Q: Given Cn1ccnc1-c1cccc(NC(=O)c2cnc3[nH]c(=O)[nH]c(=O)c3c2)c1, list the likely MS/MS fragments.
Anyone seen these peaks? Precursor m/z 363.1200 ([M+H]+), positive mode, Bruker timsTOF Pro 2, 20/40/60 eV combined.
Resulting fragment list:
145.0767 5
146.0843 5
147.0196 8
157.0765 3
172.0875 3
173.0953 6
174.1027 4
175.0890 3
190.0256 6
200.0827 10
275.0932 2
292.1200 3
303.0881 3
318.0991 4
319.1247 3
320.1152 22
363.1210 100
